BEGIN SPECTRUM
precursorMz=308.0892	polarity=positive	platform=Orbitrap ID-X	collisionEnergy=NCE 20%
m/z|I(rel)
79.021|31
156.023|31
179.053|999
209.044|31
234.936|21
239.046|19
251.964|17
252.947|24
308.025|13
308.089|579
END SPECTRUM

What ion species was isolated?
[M+H]+
Computed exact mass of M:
307.0813
Q: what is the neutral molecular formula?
C14H17N3OS2
Exercise: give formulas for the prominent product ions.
179.053 C10H11OS+; 156.023 C5H6N3OS+
Give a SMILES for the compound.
O=C(Nc1nnc(CC)s1)c1csc2c1CCC(C)C2
